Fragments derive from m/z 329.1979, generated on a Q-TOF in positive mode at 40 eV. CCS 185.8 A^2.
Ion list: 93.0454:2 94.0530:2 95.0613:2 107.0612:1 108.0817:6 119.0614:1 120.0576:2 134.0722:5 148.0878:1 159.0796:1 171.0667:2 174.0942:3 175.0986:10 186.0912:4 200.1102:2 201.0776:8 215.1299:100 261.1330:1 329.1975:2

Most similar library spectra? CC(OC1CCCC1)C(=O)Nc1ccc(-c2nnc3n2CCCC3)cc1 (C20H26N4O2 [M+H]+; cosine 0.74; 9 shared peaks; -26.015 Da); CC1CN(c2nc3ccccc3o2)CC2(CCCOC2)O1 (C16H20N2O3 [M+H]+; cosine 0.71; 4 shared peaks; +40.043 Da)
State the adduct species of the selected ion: [M+H]+
State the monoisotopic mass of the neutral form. 328.1899
Candidate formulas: C13H27F3N4S (-0.7 ppm), C18H24N4O2 (+2.1 ppm), C18H32OS2 (+3.6 ppm), C15H28ClF3N2 (+4.0 ppm), C11H29N4O5P (+9.3 ppm); 29 CHNOPSFCl formulas within 10 ppm
Provide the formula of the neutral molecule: C18H24N4O2
Compound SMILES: CCC(OC1CCCC1)C(=O)Nc1cc(C)nn1-c1ccncc1
